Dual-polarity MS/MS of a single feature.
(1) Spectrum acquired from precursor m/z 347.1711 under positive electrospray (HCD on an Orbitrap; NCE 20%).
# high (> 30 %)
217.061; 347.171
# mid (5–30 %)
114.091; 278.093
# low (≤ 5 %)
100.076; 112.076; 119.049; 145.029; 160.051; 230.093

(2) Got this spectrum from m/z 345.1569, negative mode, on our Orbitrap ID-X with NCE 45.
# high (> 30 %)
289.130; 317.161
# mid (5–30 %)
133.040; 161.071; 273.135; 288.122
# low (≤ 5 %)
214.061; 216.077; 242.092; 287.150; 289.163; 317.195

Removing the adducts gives 346.1638 from 347.1711 as [M+H]+; 346.1642 from 345.1569 as [M-H]-.
Question: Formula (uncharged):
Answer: C17H22N4O4
Question: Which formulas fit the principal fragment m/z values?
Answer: from the [M-H]- precursor, 317.161 C16H21N4O3-, 289.130 C14H17N4O3-, 273.135 C14H17N4O2-, 161.071 C9H9N2O-, 133.040 C7H5N2O-
Question: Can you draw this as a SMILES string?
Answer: CCn1c(=O)c(=O)[nH]c2cc(C(=O)NCC3CN(C)CCO3)ccc21
